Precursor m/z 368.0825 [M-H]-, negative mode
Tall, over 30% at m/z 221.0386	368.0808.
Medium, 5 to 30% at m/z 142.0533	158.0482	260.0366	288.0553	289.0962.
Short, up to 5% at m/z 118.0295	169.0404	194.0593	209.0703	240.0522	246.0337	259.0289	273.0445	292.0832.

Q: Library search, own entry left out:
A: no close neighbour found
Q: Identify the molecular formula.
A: C17H15N5O3S
Q: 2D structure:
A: CS(=O)(=O)c1ccc(-c2cnc(NCc3ccco3)n3cnnc23)cc1
Q: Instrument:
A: Orbitrap ID-X
Q: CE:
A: NCE 20/45/60 merged
